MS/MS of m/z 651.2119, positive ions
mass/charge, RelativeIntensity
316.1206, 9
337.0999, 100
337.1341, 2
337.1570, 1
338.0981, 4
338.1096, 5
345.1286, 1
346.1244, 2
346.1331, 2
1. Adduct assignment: [2M+Na]+
2. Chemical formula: C12H13F3N6O
3. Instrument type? Bruker timsTOF Pro 2
4. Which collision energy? stepped 20/40/60 eV
5. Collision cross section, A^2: 277.3
